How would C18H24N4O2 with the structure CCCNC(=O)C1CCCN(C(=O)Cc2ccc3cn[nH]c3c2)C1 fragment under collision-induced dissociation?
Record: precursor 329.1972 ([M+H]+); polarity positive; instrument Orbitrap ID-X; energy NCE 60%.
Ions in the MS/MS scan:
{"MZ": [56.0493,84.0805,112.0754,131.0601,142.1224,153.1384,159.0551,171.1492], "rel": [88,957,420,999,100,126,124,49]}
